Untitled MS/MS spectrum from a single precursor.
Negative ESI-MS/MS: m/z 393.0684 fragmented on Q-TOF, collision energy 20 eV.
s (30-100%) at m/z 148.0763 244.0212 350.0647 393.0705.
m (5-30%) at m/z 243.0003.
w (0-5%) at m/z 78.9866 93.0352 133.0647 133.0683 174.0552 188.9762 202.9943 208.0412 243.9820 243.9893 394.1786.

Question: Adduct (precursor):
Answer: [M-H]-
Question: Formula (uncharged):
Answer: C18H19ClN2O4S
Question: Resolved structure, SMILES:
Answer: CS(=O)(=O)c1ccc(CNC(=O)NC2c3ccccc3OC2C)cc1Cl
